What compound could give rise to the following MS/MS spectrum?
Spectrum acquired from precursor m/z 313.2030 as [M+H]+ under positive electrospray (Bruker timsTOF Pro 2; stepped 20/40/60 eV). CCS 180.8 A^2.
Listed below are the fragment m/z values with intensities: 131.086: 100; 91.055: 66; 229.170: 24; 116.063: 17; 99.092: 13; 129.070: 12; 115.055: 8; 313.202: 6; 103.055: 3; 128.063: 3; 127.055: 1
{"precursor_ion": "C18H25N4O+", "fragments": "229.170 C15H21N2+, 131.086 C10H11+, 116.063 C9H8+, 99.092 C5H11N2+, 91.055 C7H7+", "formula": "C18H24N4O", "groups": "tertiary amine; benzene ring; piperazine", "smiles": "Cc1noc(C2CN(CC3CC3c3ccccc3)CCN2C)n1"}
